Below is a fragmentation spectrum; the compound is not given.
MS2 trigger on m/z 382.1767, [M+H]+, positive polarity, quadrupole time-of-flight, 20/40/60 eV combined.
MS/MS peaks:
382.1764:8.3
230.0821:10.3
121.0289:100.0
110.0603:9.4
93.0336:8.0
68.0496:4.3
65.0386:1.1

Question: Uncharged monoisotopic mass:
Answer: 381.1689
Question: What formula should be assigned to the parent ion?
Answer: C21H24N3O4+
Question: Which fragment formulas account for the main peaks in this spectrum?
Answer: 230.0821 C13H12NO3+, 121.0289 C7H5O2+, 110.0603 C6H8NO+
Question: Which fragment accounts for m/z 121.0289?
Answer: C7H5O2+
Question: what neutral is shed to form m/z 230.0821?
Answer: C8H12N2O
Question: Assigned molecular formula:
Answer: C21H23N3O4
Question: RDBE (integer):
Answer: 12
Question: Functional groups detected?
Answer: amide; benzene ring; pyrrolidine
Question: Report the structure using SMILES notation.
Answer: Cc1cc(C2CCCN2C(=O)c2ccc(OCc3c(C)noc3C)cc2)no1
Question: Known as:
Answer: 3-(1-{4-[(3,5-dimethyl-1,2-oxazol-4-yl)methoxy]benzoyl}pyrrolidin-2-yl)-5-methyl-1,2-oxazole
